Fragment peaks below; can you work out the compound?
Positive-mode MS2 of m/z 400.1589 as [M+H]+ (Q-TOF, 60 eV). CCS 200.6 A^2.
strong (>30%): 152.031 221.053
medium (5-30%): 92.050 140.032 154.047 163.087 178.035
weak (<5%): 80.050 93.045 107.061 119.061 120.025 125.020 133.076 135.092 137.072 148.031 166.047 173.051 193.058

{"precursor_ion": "C20H20F2N5O2+", "fragments": "221.053 C11H7F2N2O+, 193.058 C10H7F2N2+, 173.051 C10H6FN2+, 163.087 C9H11N2O+", "formula": "C20H19F2N5O2", "rdbe": "13", "groups": "amide; benzene ring; pyridine; morpholine; pyrazole; aryl fluoride", "smiles": "Cc1cc(C(=O)Nc2ccc(N3CCOCC3)cn2)nn1-c1c(F)cccc1F"}
